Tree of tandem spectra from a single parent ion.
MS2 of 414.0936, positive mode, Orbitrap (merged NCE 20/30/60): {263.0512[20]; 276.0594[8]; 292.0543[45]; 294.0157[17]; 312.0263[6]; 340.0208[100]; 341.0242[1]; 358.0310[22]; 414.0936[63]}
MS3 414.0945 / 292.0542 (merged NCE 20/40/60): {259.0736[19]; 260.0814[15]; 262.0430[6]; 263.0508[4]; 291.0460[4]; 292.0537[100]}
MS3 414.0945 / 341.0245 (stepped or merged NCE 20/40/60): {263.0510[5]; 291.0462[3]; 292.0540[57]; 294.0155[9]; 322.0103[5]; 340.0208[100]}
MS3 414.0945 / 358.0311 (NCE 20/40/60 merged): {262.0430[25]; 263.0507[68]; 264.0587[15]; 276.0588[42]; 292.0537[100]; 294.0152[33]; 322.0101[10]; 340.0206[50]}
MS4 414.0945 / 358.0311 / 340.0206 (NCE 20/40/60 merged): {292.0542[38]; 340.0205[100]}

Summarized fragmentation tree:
C20H20N3O3S2+, minus C4H10O2S gives C16H10N3OS+
C20H20N3O3S2+, minus C4H8 gives C16H12N3O3S2+, minus H2O gives C16H10N3O2S2+
Q: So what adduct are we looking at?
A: [M+H]+
Q: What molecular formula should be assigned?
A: C20H19N3O3S2
Q: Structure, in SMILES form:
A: c1cc(Nc2ccc3scnc3c2)c2cc(S(=O)(=O)C(C)(C)C)c(O)cc2n1
Q: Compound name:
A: 4-(benzo[d]thiazol-5-ylamino)-6-(tert-butylsulfonyl)quinolin-7-ol
